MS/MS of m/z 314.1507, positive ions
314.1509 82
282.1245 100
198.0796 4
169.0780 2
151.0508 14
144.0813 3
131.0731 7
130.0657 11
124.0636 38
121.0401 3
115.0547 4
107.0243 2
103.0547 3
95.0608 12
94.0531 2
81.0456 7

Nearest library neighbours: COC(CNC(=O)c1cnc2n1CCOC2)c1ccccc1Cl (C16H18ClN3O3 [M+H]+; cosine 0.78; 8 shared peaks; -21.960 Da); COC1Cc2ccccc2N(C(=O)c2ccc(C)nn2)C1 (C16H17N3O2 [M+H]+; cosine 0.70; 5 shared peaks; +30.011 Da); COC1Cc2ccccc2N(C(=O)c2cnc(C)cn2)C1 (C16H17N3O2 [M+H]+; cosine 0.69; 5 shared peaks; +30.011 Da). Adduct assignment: [M+H]+. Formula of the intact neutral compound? C17H19N3O3. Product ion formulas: 282.1245 C16H16N3O2+; 151.0508 C7H7N2O2+; 124.0636 C6H8N2O+. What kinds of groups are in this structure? amide, methoxy, benzene ring, imidazole. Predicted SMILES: COC1c2ccccc2CC1NC(=O)c1cnc2n1CCOC2. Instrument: Bruker timsTOF Pro 2. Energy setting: 20/40/60 eV combined. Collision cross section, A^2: 179.8.
